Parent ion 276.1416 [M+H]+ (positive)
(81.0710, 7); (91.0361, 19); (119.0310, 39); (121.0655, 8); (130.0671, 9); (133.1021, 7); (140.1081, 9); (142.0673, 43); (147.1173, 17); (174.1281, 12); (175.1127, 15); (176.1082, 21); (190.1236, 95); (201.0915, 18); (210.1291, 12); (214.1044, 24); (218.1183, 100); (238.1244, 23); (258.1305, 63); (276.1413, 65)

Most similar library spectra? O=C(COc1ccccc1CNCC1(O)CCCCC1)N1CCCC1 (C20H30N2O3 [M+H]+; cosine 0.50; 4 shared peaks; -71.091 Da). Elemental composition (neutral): C13H19F2NO3. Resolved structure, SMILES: CC1(C(=O)N2CCCC(CCC(=O)O)C2)CC1(F)F. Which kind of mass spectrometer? Bruker timsTOF Pro 2. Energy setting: 20 eV.
